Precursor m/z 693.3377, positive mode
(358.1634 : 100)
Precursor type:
[2M+Na]+
Molecular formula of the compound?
C18H25NO5
Looking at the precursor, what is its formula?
C36H50N2NaO10+
Main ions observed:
358.1634 C18H25NNaO5+
Instrument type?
Bruker timsTOF Pro 2
Collision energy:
40 eV
Collision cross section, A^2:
257.7
